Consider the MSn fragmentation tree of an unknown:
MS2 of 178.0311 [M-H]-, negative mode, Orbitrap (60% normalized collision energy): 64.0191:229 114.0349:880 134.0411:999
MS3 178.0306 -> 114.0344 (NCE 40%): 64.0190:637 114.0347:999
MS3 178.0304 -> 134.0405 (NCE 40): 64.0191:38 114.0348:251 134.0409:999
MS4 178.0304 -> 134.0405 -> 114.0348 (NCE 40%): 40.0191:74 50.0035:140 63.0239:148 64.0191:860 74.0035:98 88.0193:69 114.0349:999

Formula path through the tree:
C9H5FNO2- -(CHFO2)-> C8H4N-
C9H5FNO2- -(CO2)-> C8H5FN- -(FH)-> C8H4N-
Question: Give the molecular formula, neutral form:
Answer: C9H6FNO2
Question: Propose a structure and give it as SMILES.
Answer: O=C(O)c1cc2ccc(F)cc2[nH]1
Question: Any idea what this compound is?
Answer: 6-Fluoroindole-2-carboxylic acid
